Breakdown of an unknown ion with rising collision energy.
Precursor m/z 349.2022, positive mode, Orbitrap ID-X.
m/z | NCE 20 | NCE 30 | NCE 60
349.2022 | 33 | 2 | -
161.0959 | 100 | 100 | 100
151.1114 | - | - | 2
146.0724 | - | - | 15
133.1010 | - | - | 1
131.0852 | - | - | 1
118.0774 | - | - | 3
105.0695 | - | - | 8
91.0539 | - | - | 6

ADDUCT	[M+H]+
FRAGMENTS	161.0959 C11H13O+
FORMULA	C21H24N4O
SMILES	Cc1ccc(-c2nc(N)n(C(=O)c3ccc(C(C)(C)C)cc3)n2)cc1C
